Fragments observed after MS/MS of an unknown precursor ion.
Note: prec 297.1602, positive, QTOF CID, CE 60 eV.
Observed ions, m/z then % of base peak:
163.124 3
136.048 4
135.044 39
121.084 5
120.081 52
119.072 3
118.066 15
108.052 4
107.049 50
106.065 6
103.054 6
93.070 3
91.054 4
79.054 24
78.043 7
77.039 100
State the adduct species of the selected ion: [M+H]+. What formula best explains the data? C18H20N2O2. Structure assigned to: 4-methyl-2-(4-phenylpiperazine-1-carbonyl)phenol. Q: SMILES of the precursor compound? Cc1ccc(O)c(C(=O)N2CCN(c3ccccc3)CC2)c1.
